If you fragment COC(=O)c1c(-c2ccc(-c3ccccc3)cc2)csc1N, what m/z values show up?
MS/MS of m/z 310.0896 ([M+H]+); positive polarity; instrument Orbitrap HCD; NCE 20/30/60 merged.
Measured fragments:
310.089 87 C18H16NO2S+
296.074 21 C17H14NO2S+
278.064 100 C17H12NOS+
251.077 5 C16H13NS+
251.051 7 C16H11OS+
250.068 11 C16H12NS+
249.060 5 C16H11NS+
245.083 7
233.042 5 C16H9S+
228.002 10
223.057 16
217.089 13
216.080 12
206.096 12
191.085 9
58.028 7
